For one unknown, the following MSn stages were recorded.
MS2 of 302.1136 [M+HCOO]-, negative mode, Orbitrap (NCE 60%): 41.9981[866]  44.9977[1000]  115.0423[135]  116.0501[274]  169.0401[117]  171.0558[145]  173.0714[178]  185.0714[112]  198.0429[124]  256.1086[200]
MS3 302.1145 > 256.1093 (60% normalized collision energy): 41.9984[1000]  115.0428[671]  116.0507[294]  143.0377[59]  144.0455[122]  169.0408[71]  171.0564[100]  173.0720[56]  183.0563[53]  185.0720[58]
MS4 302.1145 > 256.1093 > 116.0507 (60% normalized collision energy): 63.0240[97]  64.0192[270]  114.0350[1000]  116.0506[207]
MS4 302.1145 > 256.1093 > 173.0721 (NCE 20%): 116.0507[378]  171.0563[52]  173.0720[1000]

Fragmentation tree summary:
C15H16N3O4- -(CH2O2)-> C14H14N3O2- -(C6H8N2O2)-> C8H6N-
C15H16N3O4- -(CH2O2)-> C14H14N3O2- -(C4H5NO)-> C10H9N2O-
Molecular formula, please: C14H15N3O2. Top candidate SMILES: O=C1CN(C(=O)c2ccc3cc[nH]c3c2)CCCN1.
